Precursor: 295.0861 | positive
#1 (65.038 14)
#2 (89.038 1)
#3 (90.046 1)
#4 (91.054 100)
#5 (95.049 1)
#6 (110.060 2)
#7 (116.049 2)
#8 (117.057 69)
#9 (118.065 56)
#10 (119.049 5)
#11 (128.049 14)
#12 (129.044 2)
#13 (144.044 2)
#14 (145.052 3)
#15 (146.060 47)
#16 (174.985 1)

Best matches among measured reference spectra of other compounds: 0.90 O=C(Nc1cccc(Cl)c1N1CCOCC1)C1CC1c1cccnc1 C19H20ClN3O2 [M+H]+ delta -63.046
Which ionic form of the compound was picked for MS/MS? [M+H]+
Possible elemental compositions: C12H14N4O3S (+0.6 ppm), C20H10N2O (-1.7 ppm), C15H10F4N2 (+2.8 ppm); 24 CHNOPSFCl formulas within 5 ppm
From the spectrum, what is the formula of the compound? C12H14N4O3S
Ion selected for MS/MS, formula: C12H15N4O3S+
Can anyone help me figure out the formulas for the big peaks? 65.038 C5H5+
Q: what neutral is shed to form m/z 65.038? C7H10N4O3S
Candidate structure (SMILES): c1cc(-n2cc(CNS(=O)(=O)C3CC3)nn2)ccc1O
Instrument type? Orbitrap ID-X
Collision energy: NCE 60%
